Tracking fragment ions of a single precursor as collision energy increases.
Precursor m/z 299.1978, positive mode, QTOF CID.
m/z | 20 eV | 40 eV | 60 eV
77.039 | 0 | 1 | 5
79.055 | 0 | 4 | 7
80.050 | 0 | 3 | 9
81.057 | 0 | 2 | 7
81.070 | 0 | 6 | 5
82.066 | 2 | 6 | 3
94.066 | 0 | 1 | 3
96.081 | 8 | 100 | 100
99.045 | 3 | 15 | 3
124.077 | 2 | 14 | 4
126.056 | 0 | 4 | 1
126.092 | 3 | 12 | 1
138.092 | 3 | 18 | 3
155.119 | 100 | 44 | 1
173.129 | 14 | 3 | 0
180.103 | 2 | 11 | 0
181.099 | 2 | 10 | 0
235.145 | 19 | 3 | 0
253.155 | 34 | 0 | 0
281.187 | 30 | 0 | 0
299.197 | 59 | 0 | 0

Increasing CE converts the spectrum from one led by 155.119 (C8H15N2O+) to one led by 96.081 (C6H10N+).
1. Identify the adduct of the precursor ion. [M+H]+
2. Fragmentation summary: 281.187 C15H25N2O3+; 253.155 C13H21N2O3+; 235.145 C13H19N2O2+; 180.103 C10H14NO2+; 173.129 C8H17N2O2+; 155.119 C8H15N2O+; 138.092 C8H12NO+; 126.092 C7H12NO+
3. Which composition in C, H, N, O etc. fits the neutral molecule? C15H26N2O4
4. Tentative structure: CCOC1CC(C(=O)N2CCCC(O)(CC(=O)NC)C2)C1
